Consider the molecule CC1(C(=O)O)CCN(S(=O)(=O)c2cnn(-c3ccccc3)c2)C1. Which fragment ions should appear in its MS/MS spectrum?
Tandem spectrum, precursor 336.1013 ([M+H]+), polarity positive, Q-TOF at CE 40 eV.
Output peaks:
77.0393, 10 "C6H5+"; 82.0656, 10 "C5H8N+"; 84.0811, 11 "C5H10N+"; 104.0497, 66; 106.0639, 7; 115.0553, 92; 116.0499, 20; 142.0531, 13; 143.0614, 60 "C9H7N2+"; 145.0761, 15 "C9H9N2+"; 155.0612, 11; 159.0552, 4; 164.0372, 14 "C5H10NO3S+"; 207.0241, 100 "C9H7N2O2S+"; 251.0010, 58
Ion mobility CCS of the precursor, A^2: 175.1
